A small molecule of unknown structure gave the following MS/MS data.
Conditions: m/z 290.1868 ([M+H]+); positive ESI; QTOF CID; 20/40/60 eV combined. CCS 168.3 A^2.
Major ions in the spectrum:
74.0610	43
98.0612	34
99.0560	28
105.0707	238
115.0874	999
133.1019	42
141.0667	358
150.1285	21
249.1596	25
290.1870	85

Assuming [M+H]+, subtracting the adduct gives 290.1868 - 1.0073 = 289.1795 Da for the neutral.
Candidate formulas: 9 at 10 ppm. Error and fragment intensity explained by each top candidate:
C16H23N3O2 +1.7 ppm, 99%
C13H24FN3O3 -2.2 ppm, 83%
C13H27N3O2S -9.9 ppm, 83%
Most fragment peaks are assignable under C16H23N3O2, so it is kept (+1.7 ppm, RDBE 7).
Fragments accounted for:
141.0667 C6H9N2O2+, loss of C10H15N
133.1019 C10H13+, loss of C6H11N3O2
115.0874 C5H11N2O+, loss of C11H13NO
105.0707 C8H9+, loss of C8H15N3O2
98.0612 C5H8NO+, loss of C11H16N2O
74.0610 C3H8NO+, loss of C13H16N2O
Bond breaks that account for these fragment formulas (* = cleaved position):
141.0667 *C(=O)N1CC(NC(C)=O)C1
133.1019 *CC(C)c1cccc(C)c1
115.0874 *N1CC(NC(C)=O)C1
98.0612 *CC(C*)NC(C)=O
All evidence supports C16H23N3O2 with the connectivity CC(=O)NC1CN(C(=O)NCC(C)c2cccc(C)c2)C1.
Exact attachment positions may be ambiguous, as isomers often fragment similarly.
